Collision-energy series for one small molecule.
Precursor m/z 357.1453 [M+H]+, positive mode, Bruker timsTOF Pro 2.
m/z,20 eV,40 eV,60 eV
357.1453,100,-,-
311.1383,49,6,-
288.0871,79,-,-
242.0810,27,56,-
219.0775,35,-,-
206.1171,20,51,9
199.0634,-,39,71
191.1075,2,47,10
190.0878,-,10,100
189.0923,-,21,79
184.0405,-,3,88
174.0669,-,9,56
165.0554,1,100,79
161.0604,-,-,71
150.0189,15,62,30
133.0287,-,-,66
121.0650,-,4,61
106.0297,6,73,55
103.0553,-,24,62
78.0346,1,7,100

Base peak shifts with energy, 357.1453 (C19H21N2O5+) first, then 190.0878 (C11H12NO2+) at the top of the ramp.
- Fragment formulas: 311.1383 C18H19N2O3+, 219.0775 C11H11N2O3+, 206.1171 C12H16NO2+, 199.0634 C12H9NO2+, 191.1075 C12H15O2+, 190.0878 C11H12NO2+, 189.0923 C12H13O2+, 184.0405 C11H6NO2+
- Formula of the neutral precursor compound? C19H20N2O5
- Translate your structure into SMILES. COc1ccc(C2CCCN2C(=O)c2ccc(C(=O)O)nc2)c(OC)c1
- Which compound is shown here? 5-[2-(2,4-dimethoxyphenyl)pyrrolidine-1-carbonyl]pyridine-2-carboxylic acid
